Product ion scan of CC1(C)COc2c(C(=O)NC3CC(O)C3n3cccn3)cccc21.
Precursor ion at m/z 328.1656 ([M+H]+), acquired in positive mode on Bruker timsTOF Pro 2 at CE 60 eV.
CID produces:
133.0290 (100), 105.0338 (28), 175.0760 (27), 91.0543 (15), 77.0386 (11), 147.0446 (9), 132.0573 (6), 131.0491 (4)
CCS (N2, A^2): 178.5
